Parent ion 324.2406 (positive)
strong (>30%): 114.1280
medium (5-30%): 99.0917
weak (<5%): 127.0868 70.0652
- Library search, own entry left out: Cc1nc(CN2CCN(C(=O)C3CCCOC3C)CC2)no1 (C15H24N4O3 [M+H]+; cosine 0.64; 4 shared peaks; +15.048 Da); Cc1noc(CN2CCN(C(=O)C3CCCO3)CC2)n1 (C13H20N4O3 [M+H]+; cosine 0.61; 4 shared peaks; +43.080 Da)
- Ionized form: [M+H]+
- State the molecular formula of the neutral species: C16H29N5O2
- What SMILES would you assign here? C(=O)(C(CC(C)(C)C)NC)N1CCN(Cc2nc(C)no2)CC1
- Instrument: Bruker timsTOF Pro 2
- CE: 40 eV
- CCS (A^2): 184.5
